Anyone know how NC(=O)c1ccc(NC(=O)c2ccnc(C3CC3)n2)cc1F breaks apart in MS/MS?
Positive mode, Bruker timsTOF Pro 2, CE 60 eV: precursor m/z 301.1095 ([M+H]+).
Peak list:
68.049 3
92.050 8
93.046 3
108.025 72 C6H3FN+
110.042 3 C6H5FN+
119.061 15 C7H7N2+
139.019 4
164.015 100 C8H3FNO2+
CCS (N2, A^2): 176.7
